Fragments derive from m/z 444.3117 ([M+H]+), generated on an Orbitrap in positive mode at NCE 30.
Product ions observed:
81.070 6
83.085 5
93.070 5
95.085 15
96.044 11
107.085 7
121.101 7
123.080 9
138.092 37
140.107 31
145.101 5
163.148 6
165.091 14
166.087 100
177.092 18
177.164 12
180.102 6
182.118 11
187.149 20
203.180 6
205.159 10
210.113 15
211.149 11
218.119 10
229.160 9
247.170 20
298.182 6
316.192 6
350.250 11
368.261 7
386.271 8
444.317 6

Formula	C27H41NO4
Groups	lactam; ketone
Smiles	CC1=CC2C=C(C)C(C)C3C(CC(C)C)NC(=O)C23C(=O)CCC2OC(C)(C)OC2CC1
